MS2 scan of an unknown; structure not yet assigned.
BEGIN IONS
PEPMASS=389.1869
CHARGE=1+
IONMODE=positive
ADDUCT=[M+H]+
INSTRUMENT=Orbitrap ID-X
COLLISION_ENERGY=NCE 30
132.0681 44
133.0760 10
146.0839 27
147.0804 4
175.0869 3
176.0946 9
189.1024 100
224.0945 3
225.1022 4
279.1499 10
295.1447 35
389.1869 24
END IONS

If [M+H]+ is correct, the neutral compound is 389.1869 - 1.0073 = 388.1796 Da.
The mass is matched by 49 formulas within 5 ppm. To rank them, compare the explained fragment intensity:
C21H25FN2O4 -0.5 ppm, 100%
C24H24N2O3 +2.4 ppm, 100%
C14H22F2N8O3 +3.4 ppm, 100%
Fragment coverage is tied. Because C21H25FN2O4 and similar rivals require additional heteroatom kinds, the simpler C24H24N2O3 is chosen (+2.4 ppm; RDBE 14).
Proposed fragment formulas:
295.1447 C18H19N2O2+, loss of C6H6O
279.1499 C18H19N2O+, loss of C6H6O2
225.1022 C14H13N2O+, loss of C10H12O2
189.1024 C11H13N2O+, loss of C13H12O2
176.0946 C10H12N2O+, loss of C14H13O2
147.0804 C10H11O+, loss of C14H14N2O2
146.0839 C9H10N2+, loss of C15H15O3
133.0760 C8H9N2+, loss of C16H16O3
132.0681 C8H8N2+, loss of C16H17O3
Give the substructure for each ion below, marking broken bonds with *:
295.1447 *Cc1nc2ccccc2n1CC(O)COc1ccc(C)cc1
279.1499 *Cc1nc2ccccc2n1CC(*)COc1ccc(C)cc1
225.1022 *n1c(COc2ccccc2)nc2ccccc21
189.1024 *Cc1nc2ccccc2n1CC(O)C*
It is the C24H24N2O3 compound drawn as Cc1ccc(OCC(O)Cn2c(COc3ccccc3)nc3ccccc32)cc1.
